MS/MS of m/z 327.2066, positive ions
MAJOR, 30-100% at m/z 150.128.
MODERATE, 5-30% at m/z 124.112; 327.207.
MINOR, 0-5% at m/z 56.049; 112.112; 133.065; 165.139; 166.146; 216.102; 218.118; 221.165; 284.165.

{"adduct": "[M+H]+", "neutral_mass": "326.1994", "formula": "C20H26N2O2", "precursor_ion": "C20H27N2O2+", "fragments": "150.128 C10H16N+, 133.065 C9H9O+, 124.112 C8H14N+", "smiles": "O=C(C1CCc2ccccc2O1)N1CC(N2CC3CCCC3C2)C1", "instrument": "Orbitrap ID-X", "collision_energy": "30% (normalized)"}
